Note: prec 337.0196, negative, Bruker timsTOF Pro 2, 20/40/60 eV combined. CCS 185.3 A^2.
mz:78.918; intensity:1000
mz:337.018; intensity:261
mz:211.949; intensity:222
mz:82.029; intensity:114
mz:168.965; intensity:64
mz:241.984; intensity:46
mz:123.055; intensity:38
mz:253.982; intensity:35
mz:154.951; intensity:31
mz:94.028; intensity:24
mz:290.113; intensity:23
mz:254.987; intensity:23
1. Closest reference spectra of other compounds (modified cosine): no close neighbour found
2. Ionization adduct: [M-H]-
3. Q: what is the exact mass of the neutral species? 338.0266
4. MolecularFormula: C14H15BrN2O3
5. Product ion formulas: 253.982 C10H9BrNO2-, 241.984 C9H9BrNO2-, 211.949 C8H5BrO2-, 168.965 C7H6Br-, 154.951 C6H4Br-, 123.055 C6H7N2O-, 82.029 C4H4NO-, 78.918 Br-
6. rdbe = 8
7. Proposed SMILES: Cc1cc(CN(C)Cc2ccc(C(=O)O)cc2Br)no1
8. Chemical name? 3-bromo-4-({methyl[(5-methyl-1,2-oxazol-3-yl)methyl]amino}methyl)benzoic acid
